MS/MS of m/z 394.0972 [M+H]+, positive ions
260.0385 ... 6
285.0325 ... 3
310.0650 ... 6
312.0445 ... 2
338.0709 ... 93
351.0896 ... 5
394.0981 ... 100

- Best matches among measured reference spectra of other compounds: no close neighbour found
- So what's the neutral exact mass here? 393.0896
- Formulas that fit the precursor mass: C19H15N5O3S (+0.9 ppm), C19H20FNO3S2 (+7.8 ppm), C14H12F5N5O3 (+9.9 ppm); 165 CHNOPSFCl formulas within 10 ppm
- Formula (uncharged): C19H15N5O3S
- MS2 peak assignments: 338.0709 C16H12N5O2S+
- Resolved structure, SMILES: O=c1[nH]c(-c2nnc(C3CC3)[nH]2)nc2cc(-c3ccc4c(c3)OCCO4)sc12
- Which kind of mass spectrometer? Bruker timsTOF Pro 2
- Which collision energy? 40 eV
- CCS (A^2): 199.2
